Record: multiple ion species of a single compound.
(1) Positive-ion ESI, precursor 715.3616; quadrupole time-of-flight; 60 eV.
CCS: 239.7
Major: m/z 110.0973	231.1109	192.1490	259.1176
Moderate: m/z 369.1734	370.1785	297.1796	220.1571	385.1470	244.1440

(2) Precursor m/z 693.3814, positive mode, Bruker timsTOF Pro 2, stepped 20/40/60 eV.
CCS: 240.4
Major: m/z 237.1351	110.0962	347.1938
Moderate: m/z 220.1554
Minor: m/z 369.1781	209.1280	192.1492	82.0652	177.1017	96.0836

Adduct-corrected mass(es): 346.1862 from 715.3616 as [2M+Na]+, 346.1871 from 693.3814 as [2M+H]+.
Formula: C15H22N8O2
Fragments: from the [2M+Na]+ precursor, 259.1176 C11H16N4NaO2+; 220.1571 C11H18N5+; 110.0973 C7H12N+
Smiles: C1CC(n2cc(C(=O)OC)nn2)CN(C(C)c2nnnn2C2CC2)C1
